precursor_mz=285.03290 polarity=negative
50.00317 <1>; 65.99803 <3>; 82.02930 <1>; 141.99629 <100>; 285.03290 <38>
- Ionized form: [M-H]-
- Formula: C14H10N2O3S
- Translate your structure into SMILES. COC(=O)c1csc(C(=O)c2c[nH]c3ccccc23)n1
- MS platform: Orbitrap ID-X
- CE: NCE 20
